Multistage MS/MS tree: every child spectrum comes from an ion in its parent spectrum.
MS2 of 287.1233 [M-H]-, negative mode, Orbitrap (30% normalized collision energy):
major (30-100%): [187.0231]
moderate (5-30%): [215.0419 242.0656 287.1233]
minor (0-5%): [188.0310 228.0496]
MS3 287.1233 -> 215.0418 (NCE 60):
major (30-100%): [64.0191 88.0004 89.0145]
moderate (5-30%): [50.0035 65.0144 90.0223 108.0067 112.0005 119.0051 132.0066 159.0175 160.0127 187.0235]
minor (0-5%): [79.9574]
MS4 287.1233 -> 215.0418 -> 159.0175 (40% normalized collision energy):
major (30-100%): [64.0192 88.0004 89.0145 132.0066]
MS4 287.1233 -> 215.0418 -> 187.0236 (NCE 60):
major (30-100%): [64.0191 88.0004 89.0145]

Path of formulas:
C11H14F3N6- -(C4H10N)-> C7H4F3N5- -(CH2N)-> C6H2F3N4-
- Neutral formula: C11H15F3N6
- Any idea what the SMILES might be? N(C)(CC)CCNc1ccc2nnc(C(F)(F)F)n2n1
